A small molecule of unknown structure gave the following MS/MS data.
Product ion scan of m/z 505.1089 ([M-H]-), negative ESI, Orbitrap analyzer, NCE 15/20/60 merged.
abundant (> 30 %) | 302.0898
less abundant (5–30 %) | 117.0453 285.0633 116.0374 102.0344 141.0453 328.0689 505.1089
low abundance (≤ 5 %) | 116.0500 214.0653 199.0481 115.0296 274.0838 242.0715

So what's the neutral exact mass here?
506.1177
Precursor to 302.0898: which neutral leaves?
C8H4F3NO2
So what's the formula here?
C24H16F6N4O2
Rings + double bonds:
16
Which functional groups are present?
nitrile, urea, benzene ring, trifluoromethyl
What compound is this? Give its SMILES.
N(NC(=O)Nc1ccc(OC(F)(F)F)cc1)=C(Cc1ccc(C#N)cc1)c1cccc(C(F)(F)F)c1
Name:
Metaflumizone
